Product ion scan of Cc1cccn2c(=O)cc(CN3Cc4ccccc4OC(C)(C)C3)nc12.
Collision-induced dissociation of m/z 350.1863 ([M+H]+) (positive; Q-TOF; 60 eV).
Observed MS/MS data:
{"mz": [77.039,79.055,92.050,107.050,119.061,145.076,160.088,173.072],
 "I": [7,3,21,10,22,100,3,56],
 "ann": ["C6H5+","C6H7+","C6H6N+","C7H7O+","C7H7N2+","C9H9N2+","C9H10N3+","C10H9N2O+"]}
CCS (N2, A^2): 180.8
